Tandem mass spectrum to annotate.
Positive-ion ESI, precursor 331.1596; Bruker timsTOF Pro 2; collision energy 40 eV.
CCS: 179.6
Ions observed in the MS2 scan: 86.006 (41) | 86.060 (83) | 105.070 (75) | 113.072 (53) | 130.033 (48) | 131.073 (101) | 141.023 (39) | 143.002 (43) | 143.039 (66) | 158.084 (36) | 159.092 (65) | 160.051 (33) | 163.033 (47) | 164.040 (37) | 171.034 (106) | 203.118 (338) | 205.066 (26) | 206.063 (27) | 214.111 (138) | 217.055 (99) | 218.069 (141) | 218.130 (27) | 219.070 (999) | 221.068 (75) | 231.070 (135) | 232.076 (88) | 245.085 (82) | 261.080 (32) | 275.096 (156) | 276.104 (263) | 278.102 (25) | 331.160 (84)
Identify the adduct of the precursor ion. [M+H]+
Empirical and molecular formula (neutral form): C17H22N4OS
Best-matching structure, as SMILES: C=C(C)CSc1nnc(N2CCOCC2)n1-c1cccc(C)c1
